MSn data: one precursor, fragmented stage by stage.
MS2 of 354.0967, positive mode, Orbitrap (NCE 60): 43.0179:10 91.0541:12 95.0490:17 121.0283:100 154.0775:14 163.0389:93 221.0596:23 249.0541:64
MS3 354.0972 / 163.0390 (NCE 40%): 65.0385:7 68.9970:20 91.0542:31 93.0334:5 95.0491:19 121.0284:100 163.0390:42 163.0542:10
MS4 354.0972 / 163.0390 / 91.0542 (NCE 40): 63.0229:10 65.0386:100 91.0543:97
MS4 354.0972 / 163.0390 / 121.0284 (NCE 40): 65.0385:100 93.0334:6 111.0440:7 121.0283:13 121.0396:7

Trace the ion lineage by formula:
C19H16NO6+, minus C10H9NO3 gives C9H7O3+, minus C2H2O gives C7H5O2+
Adduct: [M+H]+
Formula: C19H15NO6
Class: Phenylpropanoids and polyketides > Coumarins and derivatives > Hydroxycoumarins
Smiles: CC(=O)CC(c1ccc([N+](=O)[O-])cc1)c1c(O)c2ccccc2oc1=O
Name: Acenocoumarol
